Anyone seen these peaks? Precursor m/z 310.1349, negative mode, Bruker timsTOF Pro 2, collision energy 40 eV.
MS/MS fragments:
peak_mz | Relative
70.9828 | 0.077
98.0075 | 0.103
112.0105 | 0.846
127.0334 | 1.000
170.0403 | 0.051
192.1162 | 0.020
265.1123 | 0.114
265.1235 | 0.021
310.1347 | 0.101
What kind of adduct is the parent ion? [M-H]-
State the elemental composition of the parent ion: C13H20N5O2S-
Can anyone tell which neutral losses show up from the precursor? CH3NO (formamide (or NH3 + CO)) to 265.1123
Which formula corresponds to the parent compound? C13H21N5O2S
Degrees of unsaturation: 6
List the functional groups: amide; tertiary amine; piperidine
Enter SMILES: CNc1snc(C)c1C(=O)NC1CCN(CC(N)=O)CC1
